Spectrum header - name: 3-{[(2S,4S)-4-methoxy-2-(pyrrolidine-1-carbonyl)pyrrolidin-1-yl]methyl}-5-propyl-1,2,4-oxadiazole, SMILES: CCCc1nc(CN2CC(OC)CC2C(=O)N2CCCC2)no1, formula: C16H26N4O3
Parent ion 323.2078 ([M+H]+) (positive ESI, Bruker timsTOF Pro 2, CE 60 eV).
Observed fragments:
# Abundant (> 30 %)
80.050 84.081 95.061 122.072
# Less abundant (5–30 %)
68.050 78.034 82.053 82.065 84.045 105.046 132.056
# Low abundance (≤ 5 %)
67.042 93.045 112.076 174.104
Ion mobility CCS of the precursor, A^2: 177.5
